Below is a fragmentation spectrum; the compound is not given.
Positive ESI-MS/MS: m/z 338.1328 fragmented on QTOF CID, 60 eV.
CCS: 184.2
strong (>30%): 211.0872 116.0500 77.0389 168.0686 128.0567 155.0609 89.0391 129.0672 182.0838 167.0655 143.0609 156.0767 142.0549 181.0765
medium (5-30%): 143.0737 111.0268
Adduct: [M+H]+
Formula: C19H19N3OS
Smiles: O=C(NCCc1cccs1)c1cc(C2CC2)nn1-c1ccccc1
Name: 3-cyclopropyl-1-phenyl-N-[2-(thiophen-2-yl)ethyl]-1H-pyrazole-5-carboxamide
